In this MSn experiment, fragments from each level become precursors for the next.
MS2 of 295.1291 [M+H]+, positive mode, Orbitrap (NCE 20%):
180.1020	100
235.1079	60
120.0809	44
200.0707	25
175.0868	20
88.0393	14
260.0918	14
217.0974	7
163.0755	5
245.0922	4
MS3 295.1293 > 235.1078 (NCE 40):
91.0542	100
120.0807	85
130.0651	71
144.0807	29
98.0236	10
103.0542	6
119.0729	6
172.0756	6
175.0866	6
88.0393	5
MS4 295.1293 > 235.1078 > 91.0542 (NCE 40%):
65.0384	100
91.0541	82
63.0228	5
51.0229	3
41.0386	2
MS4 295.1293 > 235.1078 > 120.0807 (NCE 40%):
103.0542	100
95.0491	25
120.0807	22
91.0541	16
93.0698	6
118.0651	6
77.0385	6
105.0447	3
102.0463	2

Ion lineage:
C14H19N2O5+ -(C2H4O2)-> C12H15N2O3+ -(C5H8N2O3)-> C7H7+
C14H19N2O5+ -(C2H4O2)-> C12H15N2O3+ -(C4H5NO3)-> C8H10N+
Q: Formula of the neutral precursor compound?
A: C14H18N2O5
Q: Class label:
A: Amino acids, peptides, and analogues
Q: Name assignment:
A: aspartame
Q: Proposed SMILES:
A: c1ccccc1CC(NC(=O)C(N)CC(=O)O)C(=O)OC
